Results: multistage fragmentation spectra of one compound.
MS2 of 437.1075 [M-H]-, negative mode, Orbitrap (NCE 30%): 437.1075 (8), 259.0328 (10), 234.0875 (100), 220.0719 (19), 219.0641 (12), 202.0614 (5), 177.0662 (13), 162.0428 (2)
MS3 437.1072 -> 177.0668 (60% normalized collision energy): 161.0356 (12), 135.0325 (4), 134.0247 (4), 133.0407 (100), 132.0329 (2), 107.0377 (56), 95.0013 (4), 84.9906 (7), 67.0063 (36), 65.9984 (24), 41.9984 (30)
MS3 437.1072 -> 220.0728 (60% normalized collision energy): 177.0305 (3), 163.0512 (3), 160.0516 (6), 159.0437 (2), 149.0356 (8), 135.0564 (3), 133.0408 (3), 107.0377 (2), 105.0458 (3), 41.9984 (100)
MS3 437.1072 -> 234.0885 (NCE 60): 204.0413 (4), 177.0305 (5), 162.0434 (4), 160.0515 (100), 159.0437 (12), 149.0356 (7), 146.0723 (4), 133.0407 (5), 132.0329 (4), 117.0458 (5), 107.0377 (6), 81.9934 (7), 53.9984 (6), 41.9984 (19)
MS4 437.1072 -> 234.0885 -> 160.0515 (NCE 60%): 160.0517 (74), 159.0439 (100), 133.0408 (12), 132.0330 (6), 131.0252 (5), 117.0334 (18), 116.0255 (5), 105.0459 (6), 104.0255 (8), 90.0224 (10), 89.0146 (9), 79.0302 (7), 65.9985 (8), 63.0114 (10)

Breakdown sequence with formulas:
C19H16F3N4O5- -(C9H6F3NO2)-> C10H10N3O3-
C19H16F3N4O5- -(C8H4F3NO2)-> C11H12N3O3- -(C3H6O2)-> C8H6N3O-
State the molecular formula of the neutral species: C19H17F3N4O5. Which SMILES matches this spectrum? COc1c(C)cnc2c1c(=O)n(CC(=O)Nc1ccc(OC(F)(F)F)cc1)c(=O)n2C.
